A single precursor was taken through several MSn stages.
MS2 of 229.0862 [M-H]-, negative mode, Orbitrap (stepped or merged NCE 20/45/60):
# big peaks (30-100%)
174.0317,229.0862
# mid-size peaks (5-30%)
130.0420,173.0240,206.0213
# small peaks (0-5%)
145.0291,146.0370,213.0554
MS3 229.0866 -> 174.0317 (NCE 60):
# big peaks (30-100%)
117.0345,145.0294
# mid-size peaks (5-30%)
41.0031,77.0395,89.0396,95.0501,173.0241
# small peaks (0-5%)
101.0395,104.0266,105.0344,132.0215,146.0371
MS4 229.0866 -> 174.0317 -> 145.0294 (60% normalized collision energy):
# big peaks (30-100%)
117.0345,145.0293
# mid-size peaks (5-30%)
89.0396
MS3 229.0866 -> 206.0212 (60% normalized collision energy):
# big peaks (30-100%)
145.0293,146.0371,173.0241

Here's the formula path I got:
C14H13O3- -(C4H7)-> C10H6O3- -(CHO)-> C9H5O2-
- Formula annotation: C14H14O3
- What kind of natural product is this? Shikimates and Phenylpropanoids / Coumarins
- Translate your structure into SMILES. CC(C)=CCc1cc2ccc(=O)oc2cc1O
- What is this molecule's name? Demethylsuberosin
